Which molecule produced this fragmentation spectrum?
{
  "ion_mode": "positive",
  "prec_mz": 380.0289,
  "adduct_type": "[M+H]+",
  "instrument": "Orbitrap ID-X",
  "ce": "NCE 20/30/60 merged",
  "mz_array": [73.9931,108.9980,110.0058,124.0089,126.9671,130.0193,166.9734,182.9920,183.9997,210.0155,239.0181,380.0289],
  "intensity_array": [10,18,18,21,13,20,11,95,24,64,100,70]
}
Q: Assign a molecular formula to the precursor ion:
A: C16H15ClN3O2S2+
Q: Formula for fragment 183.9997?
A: C6H6N3S2+
Q: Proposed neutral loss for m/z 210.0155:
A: C8H7ClO2
Q: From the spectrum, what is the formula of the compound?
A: C16H14ClN3O2S2
Q: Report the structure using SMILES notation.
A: c1ccc(-c2nnc(NC(=O)C(C)Oc3ccc(Cl)cc3C)s2)s1
